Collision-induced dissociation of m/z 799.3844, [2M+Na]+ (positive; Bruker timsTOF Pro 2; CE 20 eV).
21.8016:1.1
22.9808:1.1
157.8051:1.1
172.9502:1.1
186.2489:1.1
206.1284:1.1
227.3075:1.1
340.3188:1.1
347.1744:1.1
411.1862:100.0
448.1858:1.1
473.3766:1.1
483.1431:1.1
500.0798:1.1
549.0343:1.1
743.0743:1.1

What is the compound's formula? C22H26F2N2O2
